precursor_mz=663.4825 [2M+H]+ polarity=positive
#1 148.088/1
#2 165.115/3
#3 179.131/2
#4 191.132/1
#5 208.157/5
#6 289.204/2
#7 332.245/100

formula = C18H29N5O
smiles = Cc1nnc(C2CN(C)CC23CN(C(=O)CC2CC(C)(C)C2)C3)[nH]1
instrument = Bruker timsTOF Pro 2
collision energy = stepped 20/40/60 eV
ccs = 271.5
